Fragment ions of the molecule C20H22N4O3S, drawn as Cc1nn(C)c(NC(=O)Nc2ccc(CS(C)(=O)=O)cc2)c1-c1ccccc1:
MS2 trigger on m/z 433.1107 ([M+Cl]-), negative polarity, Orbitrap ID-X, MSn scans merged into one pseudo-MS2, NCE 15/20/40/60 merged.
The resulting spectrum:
47.967:24[OS-] 63.962:38[O2S-] 78.986:100[CH3O2S-] 171.080:13 186.103:23[C11H12N3-] 194.999:55 210.023:79[C9H8NO3S-] 397.134:67[C20H21N4O3S-]
